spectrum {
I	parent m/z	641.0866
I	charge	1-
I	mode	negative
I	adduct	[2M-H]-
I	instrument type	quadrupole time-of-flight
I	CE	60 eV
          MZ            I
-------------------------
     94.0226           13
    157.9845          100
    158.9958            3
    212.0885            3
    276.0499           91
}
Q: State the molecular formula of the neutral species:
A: C15H12FNO4S
Q: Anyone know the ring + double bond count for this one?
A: 10
Q: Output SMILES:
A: O=C(O)c1ccc(S(=O)(=O)N2CCc3ccccc32)cc1F
